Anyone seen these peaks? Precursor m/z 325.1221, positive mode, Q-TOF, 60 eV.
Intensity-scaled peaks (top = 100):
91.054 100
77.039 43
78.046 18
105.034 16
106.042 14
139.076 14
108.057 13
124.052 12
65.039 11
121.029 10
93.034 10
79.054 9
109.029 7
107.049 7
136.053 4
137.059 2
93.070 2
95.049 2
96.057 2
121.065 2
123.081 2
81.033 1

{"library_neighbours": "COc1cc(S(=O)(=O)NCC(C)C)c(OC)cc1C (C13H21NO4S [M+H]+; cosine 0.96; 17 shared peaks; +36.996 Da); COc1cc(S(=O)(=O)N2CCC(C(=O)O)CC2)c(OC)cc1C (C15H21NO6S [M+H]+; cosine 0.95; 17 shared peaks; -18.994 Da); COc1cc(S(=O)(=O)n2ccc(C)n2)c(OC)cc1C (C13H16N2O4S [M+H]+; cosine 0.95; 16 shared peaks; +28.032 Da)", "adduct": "[M+H]+", "neutral_mass": "324.1144", "candidate_formulas": "C15H20N2O4S (+1.4 ppm), C11H20N2O9 (-6.3 ppm), C14H23Cl2FN2O (-7.2 ppm), C7H19ClF2N6O4 (+7.4 ppm); 59 CHNOPSFCl formulas within 10 ppm", "formula": "C15H20N2O4S", "fragments": "105.034 C7H5O+, 91.054 C7H7+, 77.039 C6H5+", "smiles": "COc1cc(S(=O)(=O)n2ccnc2C(C)C)c(OC)cc1C"}
